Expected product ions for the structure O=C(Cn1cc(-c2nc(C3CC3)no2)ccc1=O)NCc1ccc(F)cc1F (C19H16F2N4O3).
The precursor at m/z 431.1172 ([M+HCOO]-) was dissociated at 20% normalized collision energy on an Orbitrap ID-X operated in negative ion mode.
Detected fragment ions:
162.0352 [3] 188.0582 [6] 189.0660 [3] 202.0612 [21](C10H8N3O2-) 216.0768 [44](C11H10N3O2-) 241.0721 [9](C12H9N4O2-) 385.1109 [100](C19H15F2N4O3-)
